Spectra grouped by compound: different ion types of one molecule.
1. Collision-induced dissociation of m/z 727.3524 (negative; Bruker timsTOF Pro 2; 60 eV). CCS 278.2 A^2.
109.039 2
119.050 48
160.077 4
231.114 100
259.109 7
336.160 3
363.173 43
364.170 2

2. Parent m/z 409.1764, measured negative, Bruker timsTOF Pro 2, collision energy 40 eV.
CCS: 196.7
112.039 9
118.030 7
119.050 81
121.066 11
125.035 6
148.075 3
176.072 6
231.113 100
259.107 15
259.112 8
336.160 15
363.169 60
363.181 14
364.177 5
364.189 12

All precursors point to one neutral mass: 364.1798 from 727.3524 as [2M-H]-; 364.1782 from 409.1764 as [M+HCOO]-.
1. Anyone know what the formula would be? C22H24N2O3
2. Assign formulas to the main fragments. from the [M+HCOO]- precursor, 363.169 C22H23N2O3-; 336.160 C21H22NO3-; 259.107 C14H15N2O3-; 231.113 C13H15N2O2-; 119.050 C8H7O-
3. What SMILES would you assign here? Cc1ccc(CN2C(=O)CCC2C(=O)N2CCc3cc(O)ccc3C2)cc1
